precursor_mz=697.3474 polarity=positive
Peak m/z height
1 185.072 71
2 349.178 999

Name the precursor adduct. [2M+H]+
Formula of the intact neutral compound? C19H20N6O
Elemental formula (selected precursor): C38H41N12O2+
What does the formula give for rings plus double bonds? 13
What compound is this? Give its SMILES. c12nnc(NC)cc1CN(C(=O)c1ccc(-n3nccc3C)cc1)CC2
Instrument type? Bruker timsTOF Pro 2
Which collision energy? 20/40/60 eV combined
Collision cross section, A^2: 249.2
